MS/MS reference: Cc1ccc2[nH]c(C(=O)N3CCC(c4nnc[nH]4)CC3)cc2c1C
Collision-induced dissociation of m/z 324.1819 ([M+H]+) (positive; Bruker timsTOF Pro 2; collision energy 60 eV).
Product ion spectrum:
117.0701, int 100.0
144.0810, int 23.9 [C10H10N+]
153.1138, int 21.0 [C7H13N4+]
151.0981, int 20.9 [C7H11N4+]
172.0762, int 14.8 [C11H10NO+]
136.0873, int 14.3 [C7H10N3+]
108.0558, int 8.1 [C5H6N3+]
115.0544, int 8.0 [C9H7+]
110.0720, int 7.1 [C5H8N3+]
91.0545, int 5.0
96.0562, int 4.6 [C4H6N3+]
82.0656, int 4.4 [C5H8N+]
124.0872, int 3.7 [C6H10N3+]
121.0636, int 2.8
92.0498, int 2.5 [C6H6N+]
82.0406, int 2.4 [C3H4N3+]
Collision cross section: 183.2
